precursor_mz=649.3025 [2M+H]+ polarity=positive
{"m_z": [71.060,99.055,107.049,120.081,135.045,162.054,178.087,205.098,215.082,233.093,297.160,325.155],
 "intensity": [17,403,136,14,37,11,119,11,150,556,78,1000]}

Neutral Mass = 324.1474
Formula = C19H20N2O3
Smiles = Cc1ccccc1C1C(=O)NCCN1C(=O)Cc1cccc(O)c1
Instrument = Bruker timsTOF Pro 2
Collision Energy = 20/40/60 eV combined
Ccs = 247.2
